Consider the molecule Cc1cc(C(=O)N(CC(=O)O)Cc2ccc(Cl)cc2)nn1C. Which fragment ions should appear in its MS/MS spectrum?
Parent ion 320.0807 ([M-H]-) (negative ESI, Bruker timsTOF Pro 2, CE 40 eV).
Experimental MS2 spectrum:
strong (>30%): 125.016
medium (5-30%): 111.000 180.022 137.072 95.061 178.007 131.048
weak (<5%): 164.998 146.070 164.084
Ion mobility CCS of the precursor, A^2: 184.6
